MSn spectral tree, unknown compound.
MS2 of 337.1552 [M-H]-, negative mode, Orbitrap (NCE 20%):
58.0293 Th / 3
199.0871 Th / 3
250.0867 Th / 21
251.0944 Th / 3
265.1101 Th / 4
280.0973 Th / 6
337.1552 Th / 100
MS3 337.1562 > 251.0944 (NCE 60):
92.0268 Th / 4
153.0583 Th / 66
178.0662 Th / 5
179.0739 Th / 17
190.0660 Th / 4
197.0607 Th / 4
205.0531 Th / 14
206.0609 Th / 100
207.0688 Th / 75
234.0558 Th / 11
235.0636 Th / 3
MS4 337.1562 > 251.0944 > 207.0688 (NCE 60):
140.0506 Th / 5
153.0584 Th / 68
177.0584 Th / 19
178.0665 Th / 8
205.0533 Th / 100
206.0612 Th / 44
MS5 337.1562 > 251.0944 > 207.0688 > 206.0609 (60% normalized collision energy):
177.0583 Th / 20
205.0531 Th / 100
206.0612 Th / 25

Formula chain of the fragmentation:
C20H21N2O3- -(C4H8NO)-> C16H13NO2- -(C2H4O)-> C14H9NO- -(H)-> C14H8NO-
- Composition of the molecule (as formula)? C20H22N2O3
- Proposed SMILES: COc1cccc(C(CNC(C)=O)c2c[nH]c3ccccc23)c1OC
